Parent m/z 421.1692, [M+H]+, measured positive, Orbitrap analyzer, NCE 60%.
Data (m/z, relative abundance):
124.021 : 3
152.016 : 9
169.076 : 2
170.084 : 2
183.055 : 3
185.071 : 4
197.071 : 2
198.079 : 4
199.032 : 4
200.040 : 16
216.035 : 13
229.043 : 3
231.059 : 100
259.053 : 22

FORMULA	C23H24N4O2S
GROUPS	amide, methoxy, aniline nitrogen, thioether, benzene ring, piperazine
SMILES	c1cccc(-c2ccc(SCC(=O)N3CCN(c4ccccc4)CC3)nn2)c1OC
